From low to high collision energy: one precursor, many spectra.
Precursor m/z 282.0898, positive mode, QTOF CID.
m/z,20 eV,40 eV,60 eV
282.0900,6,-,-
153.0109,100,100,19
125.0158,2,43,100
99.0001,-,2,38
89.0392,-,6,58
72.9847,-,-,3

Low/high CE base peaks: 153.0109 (C8H6ClO+) / 125.0158 (C7H6Cl+).
Note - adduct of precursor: [M+H]+
MS2 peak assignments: 153.0109 C8H6ClO+, 125.0158 C7H6Cl+, 89.0392 C7H5+
State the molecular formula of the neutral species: C14H16ClNO3
Can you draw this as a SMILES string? Cc1ccc(C(=O)N(CC(=O)O)CC2CC2)c(Cl)c1
